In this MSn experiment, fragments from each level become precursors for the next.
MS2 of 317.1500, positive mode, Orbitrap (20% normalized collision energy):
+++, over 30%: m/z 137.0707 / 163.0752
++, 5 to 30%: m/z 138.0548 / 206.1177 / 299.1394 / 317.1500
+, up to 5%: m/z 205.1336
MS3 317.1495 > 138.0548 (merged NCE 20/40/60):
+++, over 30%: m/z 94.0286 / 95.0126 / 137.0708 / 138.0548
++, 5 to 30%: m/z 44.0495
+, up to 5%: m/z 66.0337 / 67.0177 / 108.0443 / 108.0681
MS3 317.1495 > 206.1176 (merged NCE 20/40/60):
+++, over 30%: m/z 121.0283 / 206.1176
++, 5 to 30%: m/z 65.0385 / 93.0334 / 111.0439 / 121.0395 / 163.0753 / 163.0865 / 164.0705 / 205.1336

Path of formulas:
C17H21N2O4+ -(C10H13NO2)-> C7H8NO2+
C17H21N2O4+ -(C5H5NO2)-> C12H16NO2+
Adduct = [M+H]+
Formula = C17H20N2O4
Smiles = CCCOc1cccc(C(=O)NCCNC(=O)c2ccco2)c1
